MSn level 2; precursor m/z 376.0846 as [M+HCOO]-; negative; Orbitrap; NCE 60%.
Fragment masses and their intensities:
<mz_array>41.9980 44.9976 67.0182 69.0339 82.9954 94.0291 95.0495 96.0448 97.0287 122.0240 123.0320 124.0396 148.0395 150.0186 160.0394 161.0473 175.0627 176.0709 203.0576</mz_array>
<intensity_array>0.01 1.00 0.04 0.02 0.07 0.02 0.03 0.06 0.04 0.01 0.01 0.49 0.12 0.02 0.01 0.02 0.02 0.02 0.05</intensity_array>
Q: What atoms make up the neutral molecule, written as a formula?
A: C17H17NO4S
Q: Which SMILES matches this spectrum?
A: Cc1cc(C(=O)NCC(O)(c2ccoc2)c2cccs2)c(C)o1
